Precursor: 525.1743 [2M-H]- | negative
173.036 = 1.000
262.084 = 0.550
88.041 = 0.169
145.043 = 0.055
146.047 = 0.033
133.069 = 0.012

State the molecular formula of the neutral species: C12H13N3O4
Fragment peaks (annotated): 262.084 C12H12N3O4-; 173.036 C9H5N2O2-; 88.041 C3H6NO2-
Compound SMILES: CC(NC(=O)Cn1c(=O)[nH]c2ccccc21)C(=O)O
Instrument: Bruker timsTOF Pro 2
Energy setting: 40 eV
CCS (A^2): 206.3
